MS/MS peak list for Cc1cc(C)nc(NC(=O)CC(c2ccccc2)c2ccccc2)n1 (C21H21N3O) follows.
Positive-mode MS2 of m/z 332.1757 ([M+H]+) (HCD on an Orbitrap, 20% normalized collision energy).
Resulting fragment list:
strong (>30%): 124.0872 [C6H10N3+] 332.1753 [C21H22N3O+]
medium (5-30%): 167.0863 [C13H11+]
weak (<5%): 195.0809
